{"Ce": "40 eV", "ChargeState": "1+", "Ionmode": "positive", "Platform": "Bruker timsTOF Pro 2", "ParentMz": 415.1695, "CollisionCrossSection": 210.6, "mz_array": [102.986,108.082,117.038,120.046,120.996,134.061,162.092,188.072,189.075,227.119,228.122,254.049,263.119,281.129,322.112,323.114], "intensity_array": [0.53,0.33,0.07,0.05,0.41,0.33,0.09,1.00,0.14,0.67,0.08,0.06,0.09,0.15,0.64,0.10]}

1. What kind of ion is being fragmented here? [M+H]+
2. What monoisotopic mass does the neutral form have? 414.1613
3. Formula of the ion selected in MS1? C22H27N2O4S+
4. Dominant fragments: 322.112 C16H20NO4S+, 227.119 C14H15N2O+, 188.072 C11H10NO2+
5. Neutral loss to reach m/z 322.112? C6H7N
6. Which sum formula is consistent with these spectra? C22H26N2O4S
7. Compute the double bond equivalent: 11
8. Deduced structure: Cc1ccc(C(=O)Nc2ccccc2)cc1NC(=O)CCS(=O)(=O)C1CCCC1
